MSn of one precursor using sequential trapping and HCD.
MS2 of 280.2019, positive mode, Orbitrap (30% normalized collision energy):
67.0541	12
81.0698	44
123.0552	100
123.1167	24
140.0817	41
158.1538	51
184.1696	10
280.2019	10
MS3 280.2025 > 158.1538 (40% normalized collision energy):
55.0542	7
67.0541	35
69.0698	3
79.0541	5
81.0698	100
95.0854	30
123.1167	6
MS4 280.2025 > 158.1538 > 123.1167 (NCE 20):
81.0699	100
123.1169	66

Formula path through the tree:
C15H26N3O2+ -(C6H6N2O)-> C9H20NO+ -(H5NO)-> C9H15+
{"adduct": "[M+H]+", "formula": "C15H25N3O2", "smiles": "CC(NC(CCO)C1CCCCC1)c1ccc(=O)[nH]n1"}
